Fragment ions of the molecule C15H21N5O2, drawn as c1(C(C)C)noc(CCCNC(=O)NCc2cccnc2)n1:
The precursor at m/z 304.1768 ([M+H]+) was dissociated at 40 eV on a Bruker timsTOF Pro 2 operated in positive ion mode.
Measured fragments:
83.061 138 C4H7N2+
86.061 310 C4H8NO+
92.050 857 C6H6N+
93.058 175 C6H7N+
109.077 326 C6H9N2+
111.056 252 C5H7N2O+
112.040 125
135.056 999 C7H7N2O+
Collision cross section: 167.4
